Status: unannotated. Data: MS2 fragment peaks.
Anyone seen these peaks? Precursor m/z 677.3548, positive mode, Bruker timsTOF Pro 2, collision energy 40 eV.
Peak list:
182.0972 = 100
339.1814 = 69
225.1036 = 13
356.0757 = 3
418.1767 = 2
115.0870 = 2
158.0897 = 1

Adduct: [2M+H]+
Formula: C19H22N4O2
Groups: lactam, urea, benzene ring, pyridine
Smiles: CC(NC(=O)N1CCNC(=O)CC1)c1ccc(-c2cccnc2)cc1
